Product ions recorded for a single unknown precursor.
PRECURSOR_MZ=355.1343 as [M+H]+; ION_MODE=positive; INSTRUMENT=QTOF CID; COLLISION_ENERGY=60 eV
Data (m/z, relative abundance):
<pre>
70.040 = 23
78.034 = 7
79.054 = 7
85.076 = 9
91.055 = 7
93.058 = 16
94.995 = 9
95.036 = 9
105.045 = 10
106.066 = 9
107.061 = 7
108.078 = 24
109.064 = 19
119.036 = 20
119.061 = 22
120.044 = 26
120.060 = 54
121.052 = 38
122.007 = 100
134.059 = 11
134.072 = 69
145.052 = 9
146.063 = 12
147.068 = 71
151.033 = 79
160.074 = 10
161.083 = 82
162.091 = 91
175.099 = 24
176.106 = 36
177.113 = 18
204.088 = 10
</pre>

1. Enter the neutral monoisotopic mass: 354.1263
2. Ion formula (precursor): C17H19N6OS+
3. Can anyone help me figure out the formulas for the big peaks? 175.099 C9H11N4+, 161.083 C8H9N4+, 151.033 C7H7N2S+, 122.007 C6H4NS+, 121.052 C5H5N4+
4. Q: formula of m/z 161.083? C8H9N4+
5. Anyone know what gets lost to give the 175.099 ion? C8H8N2OS
6. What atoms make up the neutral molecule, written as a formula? C17H18N6OS
7. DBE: 12
8. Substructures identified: amide, nitrile, thiophene, pyrimidine
9. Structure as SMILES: CN(Cc1cc(C#N)cs1)C(=O)c1cc(C(C)(C)C)n2ncnc2n1
